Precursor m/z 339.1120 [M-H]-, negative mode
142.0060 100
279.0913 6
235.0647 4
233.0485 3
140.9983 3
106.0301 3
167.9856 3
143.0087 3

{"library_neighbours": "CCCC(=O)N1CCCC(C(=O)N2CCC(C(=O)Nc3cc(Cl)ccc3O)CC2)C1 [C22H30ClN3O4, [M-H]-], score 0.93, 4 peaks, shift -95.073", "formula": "C16H21ClN2O4", "name": "methyl 2-{4-[(5-chloro-2-hydroxyphenyl)carbamoyl]piperidin-1-yl}propanoate", "smiles": "N1(C(C)C(=O)OC)CCC(C(=O)Nc2cc(Cl)ccc2O)CC1", "instrument": "Bruker timsTOF Pro 2", "collision_energy": "40 eV", "ccs": "181.7"}
